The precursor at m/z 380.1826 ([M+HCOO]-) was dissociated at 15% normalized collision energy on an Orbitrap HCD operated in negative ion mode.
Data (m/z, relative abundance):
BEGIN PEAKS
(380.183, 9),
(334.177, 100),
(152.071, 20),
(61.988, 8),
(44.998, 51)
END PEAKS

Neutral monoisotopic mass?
335.1845
Fragment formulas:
334.177 C17H24N3O4-, 152.071 C8H10NO2-
Any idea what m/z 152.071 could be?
C8H10NO2-
Neutral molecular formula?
C17H25N3O4
Q: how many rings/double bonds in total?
7
Contained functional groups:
methoxy; tertiary amine; urea; benzene ring
Canonical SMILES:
COc1cc(NC(=O)NC2CN(C3CCOCC3)C2)cc(OC)c1
